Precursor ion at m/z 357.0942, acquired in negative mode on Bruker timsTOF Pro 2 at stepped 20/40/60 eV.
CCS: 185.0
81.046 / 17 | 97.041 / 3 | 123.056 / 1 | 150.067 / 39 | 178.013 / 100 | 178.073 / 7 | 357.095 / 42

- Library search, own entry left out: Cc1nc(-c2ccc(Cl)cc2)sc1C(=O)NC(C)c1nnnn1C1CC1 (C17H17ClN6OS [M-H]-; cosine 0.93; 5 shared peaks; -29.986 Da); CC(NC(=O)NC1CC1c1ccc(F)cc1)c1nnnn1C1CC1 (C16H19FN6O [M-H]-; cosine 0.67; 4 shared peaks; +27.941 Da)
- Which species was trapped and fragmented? [M-H]-
- Uncharged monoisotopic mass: 358.1012
- Candidate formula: C16H15FN6OS
- Annotate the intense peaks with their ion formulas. 178.073 C7H8N5O-, 178.013 C9H5FNS-
- Which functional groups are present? amide; benzene ring; thiazole; aryl fluoride
- What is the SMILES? CC(NC(=O)c1cnc(-c2ccccc2F)s1)c1nnnn1C1CC1
